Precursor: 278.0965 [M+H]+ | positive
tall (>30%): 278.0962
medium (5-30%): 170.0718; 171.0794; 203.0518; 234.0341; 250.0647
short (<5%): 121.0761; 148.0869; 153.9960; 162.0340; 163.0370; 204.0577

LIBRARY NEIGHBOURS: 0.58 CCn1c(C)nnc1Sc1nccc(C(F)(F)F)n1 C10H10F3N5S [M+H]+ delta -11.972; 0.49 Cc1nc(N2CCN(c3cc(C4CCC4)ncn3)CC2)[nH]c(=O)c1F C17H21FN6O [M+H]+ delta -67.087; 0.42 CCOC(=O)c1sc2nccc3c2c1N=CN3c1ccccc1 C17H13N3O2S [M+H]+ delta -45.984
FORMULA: C13H15N3O2S
FRAGMENTS: 250.0647 C11H12N3O2S+, 234.0341 C10H8N3O2S+, 204.0577 C10H10N3S+, 153.9960 C6H4NO2S+, 121.0761 C7H9N2+
NEUTRAL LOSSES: C2H4 (ethylene) to 250.0647
SMILES: CCn1nc(C)c(C=Cc2ncc(C(=O)O)s2)c1C
NAME: 2-[2-(1-ethyl-3,5-dimethyl-1H-pyrazol-4-yl)ethenyl]-1,3-thiazole-5-carboxylic acid
INSTRUMENT: Bruker timsTOF Pro 2
COLLISION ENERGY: stepped 20/40/60 eV
CCS: 171.3
